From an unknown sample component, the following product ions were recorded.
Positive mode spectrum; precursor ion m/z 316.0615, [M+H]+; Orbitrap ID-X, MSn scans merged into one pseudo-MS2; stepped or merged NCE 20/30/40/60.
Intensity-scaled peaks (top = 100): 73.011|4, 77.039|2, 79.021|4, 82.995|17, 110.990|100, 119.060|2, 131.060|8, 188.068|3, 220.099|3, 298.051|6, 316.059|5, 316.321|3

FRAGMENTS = 298.051 C14H11F3NOS+, 188.068 C9H9F3N+, 110.990 C5H3OS+, 82.995 C4H3S+
FORMULA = C14H12F3NO2S
RDBE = 8
SMILES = O=C(NCC(O)(c1ccccc1)C(F)(F)F)c1ccsc1
